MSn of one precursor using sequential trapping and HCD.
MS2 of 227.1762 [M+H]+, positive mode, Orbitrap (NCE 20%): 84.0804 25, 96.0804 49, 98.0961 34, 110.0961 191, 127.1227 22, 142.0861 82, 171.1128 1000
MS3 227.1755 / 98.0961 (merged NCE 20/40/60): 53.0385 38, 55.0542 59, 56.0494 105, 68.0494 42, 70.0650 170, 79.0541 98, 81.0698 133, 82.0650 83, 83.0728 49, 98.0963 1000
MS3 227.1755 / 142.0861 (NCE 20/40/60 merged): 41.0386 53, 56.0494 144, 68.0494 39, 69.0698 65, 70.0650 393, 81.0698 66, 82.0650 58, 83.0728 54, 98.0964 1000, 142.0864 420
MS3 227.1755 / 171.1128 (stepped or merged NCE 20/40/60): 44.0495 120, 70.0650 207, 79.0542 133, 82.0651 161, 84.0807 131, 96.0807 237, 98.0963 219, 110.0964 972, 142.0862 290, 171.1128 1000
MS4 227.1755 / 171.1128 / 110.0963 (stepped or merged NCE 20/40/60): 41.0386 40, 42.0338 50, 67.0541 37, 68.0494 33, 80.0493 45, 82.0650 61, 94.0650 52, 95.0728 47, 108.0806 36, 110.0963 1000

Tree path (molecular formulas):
C12H23N2O2+, minus C6H11NO2 gives C6H12N+
C12H23N2O2+, minus C5H11N gives C7H12NO2+
C12H23N2O2+, minus C4H8 gives C8H15N2O2+, minus CH3NO2 gives C7H12N+
1. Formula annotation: C12H22N2O2
2. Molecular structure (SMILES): CC(C)(C)OC(=O)N1CCCC2(CNC2)C1
